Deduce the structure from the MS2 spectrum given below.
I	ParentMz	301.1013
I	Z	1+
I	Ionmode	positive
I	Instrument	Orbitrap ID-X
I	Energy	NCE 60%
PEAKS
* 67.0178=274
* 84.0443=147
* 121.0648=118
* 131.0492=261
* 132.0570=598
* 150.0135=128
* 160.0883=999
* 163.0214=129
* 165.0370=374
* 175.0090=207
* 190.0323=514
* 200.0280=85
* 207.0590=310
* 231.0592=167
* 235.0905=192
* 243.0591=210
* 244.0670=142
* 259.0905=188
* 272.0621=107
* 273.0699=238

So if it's [M+H]+, the molecule itself is 301.1013 - 1.0073 = 300.0940 Da.
23 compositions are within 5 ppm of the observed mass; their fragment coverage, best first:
C7H18FN6O2PS +2.2 ppm, 98%
C16H16N2O2S +2.6 ppm, 98%
C8H18ClFN6OS +1.6 ppm, 90%
C13H17FN2O3S -1.2 ppm, 85%
Candidate C16H16N2O2S preferred (+2.6 ppm, RDBE 10); candidates such as C7H18FN6O2PS achieve the same coverage only with more heteroatom kinds.
Subformula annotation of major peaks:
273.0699 C14H13N2O2S+, loss of ethylene (C2H4)
272.0621 C14H12N2O2S+, loss of C2H5
259.0905 C14H15N2OS+, loss of C2H2O
244.0670 C13H12N2OS+, loss of C3H5O
243.0591 C13H11N2OS+, loss of C3H6O
231.0592 C12H11N2OS+, loss of C4H6O
121.0648 C8H9O+, loss of C8H8N2OS
The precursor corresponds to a C16H16N2O2S species with structure CCOc1ccc(-c2c(C)sc3nc(=O)cc(C)n23)cc1.
